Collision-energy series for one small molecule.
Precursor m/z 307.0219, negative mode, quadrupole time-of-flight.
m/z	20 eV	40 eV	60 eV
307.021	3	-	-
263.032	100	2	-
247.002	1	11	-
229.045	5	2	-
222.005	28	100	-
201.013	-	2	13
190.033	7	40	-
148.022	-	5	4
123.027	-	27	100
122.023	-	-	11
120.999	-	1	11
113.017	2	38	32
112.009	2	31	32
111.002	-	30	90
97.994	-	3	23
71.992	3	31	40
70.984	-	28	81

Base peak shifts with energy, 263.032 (C12H11N2OS2-) first, then 123.027 (C7H7S-) at the top of the ramp.
Q: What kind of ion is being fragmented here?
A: [M-H]-
Q: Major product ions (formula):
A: 263.032 C12H11N2OS2-, 247.002 C11H7N2OS2-, 123.027 C7H7S-, 120.999 C6H3NS-, 113.017 C4H5N2S-, 111.002 C4H3N2S-
Q: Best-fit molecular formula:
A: C13H12N2O3S2
Q: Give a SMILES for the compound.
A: O=C(O)c1csc(CNC(=O)c2sccc2C2CC2)n1
